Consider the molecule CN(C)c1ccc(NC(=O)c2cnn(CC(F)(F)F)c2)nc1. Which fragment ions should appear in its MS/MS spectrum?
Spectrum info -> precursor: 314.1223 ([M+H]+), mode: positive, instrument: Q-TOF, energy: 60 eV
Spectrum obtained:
strong (>30%): 177.0274
medium (5-30%): 79.0418 80.0371 81.0573 93.0574 94.0650 95.0612 105.0450 106.0528 107.0241 108.0322 110.0211 121.0765 157.0211
weak (<5%): 77.0388 78.0342 83.0105 92.0495 130.0096 136.0870
Collision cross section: 171.0
